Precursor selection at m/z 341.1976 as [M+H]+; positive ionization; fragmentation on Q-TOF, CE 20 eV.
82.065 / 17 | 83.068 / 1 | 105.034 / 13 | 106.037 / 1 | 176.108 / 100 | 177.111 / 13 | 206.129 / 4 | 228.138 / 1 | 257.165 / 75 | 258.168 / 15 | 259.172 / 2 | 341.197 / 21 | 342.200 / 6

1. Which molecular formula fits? C19H24N4O2
2. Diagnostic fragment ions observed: 105.034 = benzoyl
3. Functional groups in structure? amide; tertiary amine; benzene ring; piperidine; pyrrolidine
4. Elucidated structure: Cc1nnc(CN2C3CCC2CC(N(C)C(=O)c2ccccc2)C3)o1
